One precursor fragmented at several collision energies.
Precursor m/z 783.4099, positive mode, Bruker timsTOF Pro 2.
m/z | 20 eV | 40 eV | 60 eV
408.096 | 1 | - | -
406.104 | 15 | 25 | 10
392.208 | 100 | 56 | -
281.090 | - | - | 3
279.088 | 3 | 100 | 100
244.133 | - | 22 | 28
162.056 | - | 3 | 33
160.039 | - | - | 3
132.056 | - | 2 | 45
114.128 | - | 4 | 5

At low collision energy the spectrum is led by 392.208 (C22H26N5O2+); at high energy, 279.088 (C15H11N4O2+) takes over.
ADDUCT	[2M+H]+
FRAGMENTS	392.208 C22H26N5O2+, 279.088 C15H11N4O2+, 244.133 C15H18NO2+, 162.056 C9H8NO2+, 132.056 C7H6N3+
FORMULA	C22H25N5O2
SMILES	CN(C(=O)c1ccccc1C(=O)NCc1nnc2ccccn12)C1CCCCC1
